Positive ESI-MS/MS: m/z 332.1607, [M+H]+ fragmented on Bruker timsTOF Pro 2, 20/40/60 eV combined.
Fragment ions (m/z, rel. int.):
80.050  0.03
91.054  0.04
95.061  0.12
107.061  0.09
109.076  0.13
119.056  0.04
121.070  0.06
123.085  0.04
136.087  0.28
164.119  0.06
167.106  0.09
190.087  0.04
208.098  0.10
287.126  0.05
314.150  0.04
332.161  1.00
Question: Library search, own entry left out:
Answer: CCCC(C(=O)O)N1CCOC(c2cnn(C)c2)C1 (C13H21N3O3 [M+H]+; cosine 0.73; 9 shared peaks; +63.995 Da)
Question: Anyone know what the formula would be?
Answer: C17H21N3O4
Question: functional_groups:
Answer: carboxylic acid, tertiary amine, benzene ring, morpholine, pyrazole
Question: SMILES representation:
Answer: Cn1cc(C2CN(CCOc3cccc(C(=O)O)c3)CCO2)cn1
